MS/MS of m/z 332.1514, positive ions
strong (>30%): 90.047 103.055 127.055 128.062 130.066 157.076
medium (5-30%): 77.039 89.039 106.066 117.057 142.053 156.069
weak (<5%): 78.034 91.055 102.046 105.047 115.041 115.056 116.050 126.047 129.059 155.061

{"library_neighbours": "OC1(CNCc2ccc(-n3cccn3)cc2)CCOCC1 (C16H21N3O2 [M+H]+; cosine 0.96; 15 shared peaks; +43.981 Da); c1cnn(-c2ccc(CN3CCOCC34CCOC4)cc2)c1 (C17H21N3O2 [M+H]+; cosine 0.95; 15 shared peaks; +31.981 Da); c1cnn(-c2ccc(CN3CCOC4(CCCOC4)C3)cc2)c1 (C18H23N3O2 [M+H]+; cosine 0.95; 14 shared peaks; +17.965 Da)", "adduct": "[M+H]+", "formula": "C19H17N5O", "fragments": "157.076 C10H9N2+, 156.069 C10H8N2+, 155.061 C10H7N2+, 142.053 C9H6N2+, 106.066 C7H8N+, 90.047 C7H6+, 89.039 C7H5+, 77.039 C6H5+", "diagnostic_ions": "77.039 = phenyl", "name": "N-(prop-2-yn-1-yl)-6-({[4-(1H-pyrazol-1-yl)phenyl]methyl}amino)pyridine-3-carboxamide", "smiles": "C#CCNC(=O)c1ccc(NCc2ccc(-n3cccn3)cc2)nc1", "instrument": "Bruker timsTOF Pro 2", "collision_energy": "60 eV", "ccs": "189.1"}
